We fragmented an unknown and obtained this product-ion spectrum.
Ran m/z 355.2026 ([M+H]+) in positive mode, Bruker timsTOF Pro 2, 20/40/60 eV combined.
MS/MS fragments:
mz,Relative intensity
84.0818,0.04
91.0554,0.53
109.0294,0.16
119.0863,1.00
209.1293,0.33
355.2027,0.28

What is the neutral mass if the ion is [M+H]+? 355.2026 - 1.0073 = 354.1953 Da.
Taking C21H26N2O3 from the 44 candidates at 10 ppm (+2.8 ppm error, RDBE 10).
Candidate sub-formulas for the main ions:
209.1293 C11H17N2O2+, loss of C10H10O
119.0863 C9H11+, loss of C12H16N2O3
109.0294 C6H5O2+, loss of C15H22N2O
84.0818 C5H10N+, loss of C16H17NO3; tetrahydropyridinium (piperidine type)
Which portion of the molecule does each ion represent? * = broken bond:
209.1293 *N1CCC(NC(=O)c2ccoc2C)CC1
119.0863 *C(C)(C)c1ccccc1
109.0294 *C(=O)c1ccoc1C
84.0818 *C1CCN(*)CC1
Final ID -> Cc1occc1C(=O)NC1CCN(C(=O)C(C)(C)c2ccccc2)CC1 | C21H26N2O3
